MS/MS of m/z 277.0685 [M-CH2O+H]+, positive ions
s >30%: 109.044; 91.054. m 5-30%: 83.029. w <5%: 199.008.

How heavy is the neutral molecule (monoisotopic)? 306.0726. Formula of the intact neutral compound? C16H15FO3S. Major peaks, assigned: 109.044 C7H6F+; 91.054 C7H7+; 83.029 C5H4F+. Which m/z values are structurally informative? 109.044 = fluorobenzyl; 91.054 = benzyl/tropylium. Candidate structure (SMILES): O=S(Cc1ccccc1)Cc1cc(F)cc2c1OCOC2. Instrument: Bruker timsTOF Pro 2. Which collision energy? 40 eV.
